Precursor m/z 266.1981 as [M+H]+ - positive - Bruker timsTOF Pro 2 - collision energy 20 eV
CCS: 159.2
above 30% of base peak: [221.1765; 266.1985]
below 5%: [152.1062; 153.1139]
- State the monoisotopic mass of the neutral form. 265.1903
- Determine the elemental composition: C13H23N5O
- Which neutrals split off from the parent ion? CH3NO (formamide (or NH3 + CO)) to 221.1765
- Detected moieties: amide, secondary amine, pyrimidine
- Annotated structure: CN(C)c1nccc(CNC(C(N)=O)C(C)(C)C)n1
